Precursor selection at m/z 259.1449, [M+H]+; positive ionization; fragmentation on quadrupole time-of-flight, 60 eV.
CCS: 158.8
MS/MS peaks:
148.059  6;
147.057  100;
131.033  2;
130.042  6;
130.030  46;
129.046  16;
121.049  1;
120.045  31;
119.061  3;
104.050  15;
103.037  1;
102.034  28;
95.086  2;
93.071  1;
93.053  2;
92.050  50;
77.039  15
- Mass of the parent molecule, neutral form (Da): 258.1368
- Which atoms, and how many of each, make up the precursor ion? C15H19N2O2+
- Fragment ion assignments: 147.057 C8H7N2O+; 130.030 C8H4NO+; 129.046 C8H5N2+; 119.061 C7H7N2+; 77.039 C6H5+
- m/z 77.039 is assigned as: C6H5+
- Identify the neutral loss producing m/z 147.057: C7H12O
- Diagnostic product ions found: 77.039 = phenyl
- What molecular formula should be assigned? C15H18N2O2
- Rings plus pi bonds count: 8
- List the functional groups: alcohol; benzene ring; pyrimidine
- Deduced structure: O=c1c2ccccc2ncn1CC1(O)CCCCC1
